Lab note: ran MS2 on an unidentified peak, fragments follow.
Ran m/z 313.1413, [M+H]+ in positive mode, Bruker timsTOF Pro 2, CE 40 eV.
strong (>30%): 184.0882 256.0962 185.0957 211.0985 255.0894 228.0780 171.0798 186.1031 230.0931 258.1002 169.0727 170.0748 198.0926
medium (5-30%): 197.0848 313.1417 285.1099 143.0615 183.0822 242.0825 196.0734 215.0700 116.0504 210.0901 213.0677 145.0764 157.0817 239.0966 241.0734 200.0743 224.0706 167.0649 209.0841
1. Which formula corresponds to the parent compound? C15H16N6O2
2. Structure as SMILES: C(=O)(O)c1cc(C=Cc2cnnn2CC)nc2c1c(C)nn2C
